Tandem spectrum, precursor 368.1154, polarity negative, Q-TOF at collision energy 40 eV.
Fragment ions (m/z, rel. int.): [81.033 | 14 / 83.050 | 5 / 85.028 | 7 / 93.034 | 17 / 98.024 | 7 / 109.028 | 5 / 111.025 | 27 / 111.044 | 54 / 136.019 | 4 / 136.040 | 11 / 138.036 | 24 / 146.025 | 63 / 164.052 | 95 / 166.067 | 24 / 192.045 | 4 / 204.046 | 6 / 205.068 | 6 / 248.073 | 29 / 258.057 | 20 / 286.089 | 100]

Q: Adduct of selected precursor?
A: [M+HCOO]-
Q: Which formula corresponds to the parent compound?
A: C16H18FNO5
Q: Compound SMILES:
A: O=C(NC1CCOc2ccc(F)cc21)C1=CC(O)C(O)C(O)C1
Q: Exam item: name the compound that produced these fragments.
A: (3R,4S,5R)-N-(6-fluoro-3,4-dihydro-2H-1-benzopyran-4-yl)-3,4,5-trihydroxycyclohex-1-ene-1-carboxamide
